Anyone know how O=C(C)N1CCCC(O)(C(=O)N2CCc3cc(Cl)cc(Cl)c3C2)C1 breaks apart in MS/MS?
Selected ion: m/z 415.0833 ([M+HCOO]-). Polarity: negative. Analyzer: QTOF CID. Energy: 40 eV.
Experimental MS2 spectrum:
| m/z | rel. int. |
|---|---|
| 96.0470 | 75 |
| 140.0723 | 999 |
| 171.1011 | 187 |
| 200.0040 | 315 |
Collision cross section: 194.7
